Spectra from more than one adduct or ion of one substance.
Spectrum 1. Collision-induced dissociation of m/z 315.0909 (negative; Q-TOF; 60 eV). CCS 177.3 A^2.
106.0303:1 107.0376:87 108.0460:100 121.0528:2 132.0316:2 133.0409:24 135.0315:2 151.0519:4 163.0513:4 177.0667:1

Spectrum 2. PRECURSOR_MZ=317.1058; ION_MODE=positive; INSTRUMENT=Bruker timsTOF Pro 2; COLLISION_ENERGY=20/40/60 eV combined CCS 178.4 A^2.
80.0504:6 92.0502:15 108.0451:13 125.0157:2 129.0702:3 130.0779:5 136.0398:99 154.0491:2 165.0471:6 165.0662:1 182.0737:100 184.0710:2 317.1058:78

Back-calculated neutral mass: 316.0982 from 315.0909 as [M-H]-; 316.0985 from 317.1058 as [M+H]+.
Question: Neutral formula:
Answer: C17H17ClN2O2
Question: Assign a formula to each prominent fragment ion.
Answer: from the [M+H]+ precursor, 182.0737 C10H13ClN+; 165.0471 C10H10Cl+; 136.0398 C7H6NO2+; 108.0451 C6H6NO+; 92.0502 C6H6N+
Question: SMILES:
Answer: c1cc(Cl)cc(C2CCN(C(=O)c3cncc(C)c3O)C2)c1
